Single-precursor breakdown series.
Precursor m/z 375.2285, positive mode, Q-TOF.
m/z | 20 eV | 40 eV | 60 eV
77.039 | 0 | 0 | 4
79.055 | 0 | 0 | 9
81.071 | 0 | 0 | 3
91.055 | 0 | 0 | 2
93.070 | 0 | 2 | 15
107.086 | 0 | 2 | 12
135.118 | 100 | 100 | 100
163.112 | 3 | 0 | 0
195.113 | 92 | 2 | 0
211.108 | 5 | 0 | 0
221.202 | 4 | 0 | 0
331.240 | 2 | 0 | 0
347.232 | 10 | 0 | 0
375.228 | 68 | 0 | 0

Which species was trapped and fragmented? [M+H]+
Main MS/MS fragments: 195.113 C10H15N2O2+, 135.118 C10H15+, 107.086 C8H11+, 93.070 C7H9+
From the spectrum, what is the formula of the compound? C21H30N2O4
Candidate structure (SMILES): O=C(N1CCN(C(=O)C2(C(=O)O)CCC2)CC1)C12CC3CC(CC(C3)C1)C2
Structure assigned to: 1-[4-(adamantane-1-carbonyl)piperazine-1-carbonyl]cyclobutane-1-carboxylic acid
